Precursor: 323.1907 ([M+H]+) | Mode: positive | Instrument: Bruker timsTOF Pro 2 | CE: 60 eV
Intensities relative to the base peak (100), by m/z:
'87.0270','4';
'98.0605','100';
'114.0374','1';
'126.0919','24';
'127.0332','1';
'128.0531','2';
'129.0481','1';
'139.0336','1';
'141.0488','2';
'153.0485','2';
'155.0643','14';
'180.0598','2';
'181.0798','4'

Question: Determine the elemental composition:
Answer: C16H26N4OS
Question: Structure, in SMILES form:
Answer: Cc1nc(N2CCN(CCNC(=O)C3CCC3)CC2)sc1C
Question: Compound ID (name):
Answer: N-{2-[4-(4,5-dimethyl-1,3-thiazol-2-yl)piperazin-1-yl]ethyl}cyclobutanecarboxamide
